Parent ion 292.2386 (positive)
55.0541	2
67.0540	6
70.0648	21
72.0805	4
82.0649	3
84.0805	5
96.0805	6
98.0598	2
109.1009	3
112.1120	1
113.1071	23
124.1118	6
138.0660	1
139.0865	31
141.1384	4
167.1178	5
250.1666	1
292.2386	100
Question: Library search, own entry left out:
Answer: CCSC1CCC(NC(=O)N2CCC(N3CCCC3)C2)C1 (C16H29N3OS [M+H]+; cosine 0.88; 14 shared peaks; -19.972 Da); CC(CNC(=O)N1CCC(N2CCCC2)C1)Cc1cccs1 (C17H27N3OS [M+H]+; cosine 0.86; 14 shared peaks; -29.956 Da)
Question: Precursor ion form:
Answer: [M+H]+
Question: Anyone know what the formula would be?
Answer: C17H29N3O
Question: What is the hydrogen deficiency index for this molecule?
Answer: 5
Question: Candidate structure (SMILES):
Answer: O=C(NCC12CCC(CC1)C2)N1CCC(N2CCCC2)C1
Question: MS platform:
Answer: Orbitrap ID-X
Question: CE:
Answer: stepped or merged NCE 15/20/45/60
